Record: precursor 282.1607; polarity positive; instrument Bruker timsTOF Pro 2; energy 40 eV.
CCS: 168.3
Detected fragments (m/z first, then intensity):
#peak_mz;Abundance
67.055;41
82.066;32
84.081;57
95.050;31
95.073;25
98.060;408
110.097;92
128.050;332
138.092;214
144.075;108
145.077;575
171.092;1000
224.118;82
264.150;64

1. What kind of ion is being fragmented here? [M+H]+
2. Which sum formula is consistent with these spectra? C17H19N3O
3. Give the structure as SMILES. C(=O)(CCCC#C)NCCNc1ccc2ccccc2n1
